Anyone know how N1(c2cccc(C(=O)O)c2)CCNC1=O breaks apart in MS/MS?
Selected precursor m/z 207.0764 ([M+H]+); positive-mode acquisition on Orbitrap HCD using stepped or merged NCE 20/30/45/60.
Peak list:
INTENSE (> 30 %): 189.0657 [C10H9N2O2+]. MODERATE (5–30 %): 207.0764 [C10H11N2O3+] / 179.0815 [C9H11N2O2+] / 161.0709 [C9H9N2O+] / 118.0650 [C8H8N+] / 117.0571 [C8H7N+] / 105.0570 [C7H7N+] / 91.0539.
